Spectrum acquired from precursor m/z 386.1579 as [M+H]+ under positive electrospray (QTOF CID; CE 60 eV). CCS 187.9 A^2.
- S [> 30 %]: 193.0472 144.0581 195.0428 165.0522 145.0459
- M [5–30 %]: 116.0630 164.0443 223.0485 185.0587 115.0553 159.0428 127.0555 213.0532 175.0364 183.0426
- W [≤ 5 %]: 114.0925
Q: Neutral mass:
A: 385.1501
Q: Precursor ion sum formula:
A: C19H23F3NO4+
Q: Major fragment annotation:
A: 213.0532 C11H8F3O+, 195.0428 C11H6F3+, 183.0426 C10H6F3+
Q: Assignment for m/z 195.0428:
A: C11H6F3+
Q: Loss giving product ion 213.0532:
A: C8H15NO3
Q: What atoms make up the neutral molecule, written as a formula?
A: C19H22F3NO4
Q: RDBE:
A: 8
Q: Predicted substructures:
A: carboxylic acid, amide, benzene ring, trifluoromethyl
Q: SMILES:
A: O=C(O)CCN(C(=O)C1CC1c1cccc(C(F)(F)F)c1)C1CCOCC1
